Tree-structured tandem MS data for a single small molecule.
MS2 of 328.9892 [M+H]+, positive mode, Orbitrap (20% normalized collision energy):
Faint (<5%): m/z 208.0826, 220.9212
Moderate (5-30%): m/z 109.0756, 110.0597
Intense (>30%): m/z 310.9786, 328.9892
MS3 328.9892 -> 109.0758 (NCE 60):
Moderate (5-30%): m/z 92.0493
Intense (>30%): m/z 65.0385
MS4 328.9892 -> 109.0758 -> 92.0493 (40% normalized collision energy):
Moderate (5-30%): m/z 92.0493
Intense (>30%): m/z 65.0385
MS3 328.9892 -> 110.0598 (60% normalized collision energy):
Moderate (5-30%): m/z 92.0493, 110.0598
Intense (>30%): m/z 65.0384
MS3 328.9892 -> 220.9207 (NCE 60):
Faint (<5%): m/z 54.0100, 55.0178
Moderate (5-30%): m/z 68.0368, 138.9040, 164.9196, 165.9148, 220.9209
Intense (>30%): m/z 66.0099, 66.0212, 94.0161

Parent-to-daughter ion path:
C10H10IN4O+ -(C4HIN2O)-> C6H9N2+ -(H3N)-> C6H6N+
C10H10IN4O+ -(C6H8N2)-> C4H2IN2O+
Formula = C10H9IN4O
Name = 4-iodo-N-(2-pyridinylmethyl)-1H-pyrazole-3-carboxamide
Smiles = O=C(NCc1ccccn1)c1[nH]ncc1I
